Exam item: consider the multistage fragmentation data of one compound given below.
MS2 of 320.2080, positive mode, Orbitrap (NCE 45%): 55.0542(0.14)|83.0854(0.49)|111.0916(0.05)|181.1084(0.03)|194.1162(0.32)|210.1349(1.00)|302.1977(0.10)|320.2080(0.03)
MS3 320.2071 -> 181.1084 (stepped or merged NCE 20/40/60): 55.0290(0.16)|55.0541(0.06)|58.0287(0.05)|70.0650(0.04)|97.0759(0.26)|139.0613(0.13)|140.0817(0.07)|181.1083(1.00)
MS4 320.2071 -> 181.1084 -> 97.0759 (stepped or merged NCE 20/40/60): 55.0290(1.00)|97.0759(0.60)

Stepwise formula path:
C16H26N5O2+ -(C8H13NO)-> C8H13N4O+
- Which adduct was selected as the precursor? [M+H]+
- what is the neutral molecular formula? C16H25N5O2
- Can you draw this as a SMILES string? COc1nc(CNC(=O)C2CCCCC2)nc(N2CCCC2)n1
